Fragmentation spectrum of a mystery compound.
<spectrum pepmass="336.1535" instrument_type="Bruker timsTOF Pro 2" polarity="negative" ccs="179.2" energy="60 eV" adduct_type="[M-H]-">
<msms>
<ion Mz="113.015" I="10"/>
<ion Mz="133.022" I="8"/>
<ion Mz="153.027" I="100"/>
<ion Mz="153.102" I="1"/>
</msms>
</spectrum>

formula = C17H21F2N3O2
smiles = CC(C)C(C(=O)NC1CCOCC1)n1cnc2cc(F)c(F)cc21
name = 2-(5,6-difluoro-1H-1,3-benzodiazol-1-yl)-3-methyl-N-(oxan-4-yl)butanamide
